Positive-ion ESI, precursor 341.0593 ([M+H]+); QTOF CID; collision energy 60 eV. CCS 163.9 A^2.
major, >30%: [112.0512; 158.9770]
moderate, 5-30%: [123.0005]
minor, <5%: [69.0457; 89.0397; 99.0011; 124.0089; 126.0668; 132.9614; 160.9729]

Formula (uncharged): C14H14Cl2N4O2. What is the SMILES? Cn1nc2n(c1=O)CCN(C(=O)Cc1ccc(Cl)c(Cl)c1)C2. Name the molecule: 7-[2-(3,4-dichlorophenyl)acetyl]-2-methyl-2H,3H,5H,6H,7H,8H-[1,2,4]triazolo[4,3-a]pyrazin-3-one.
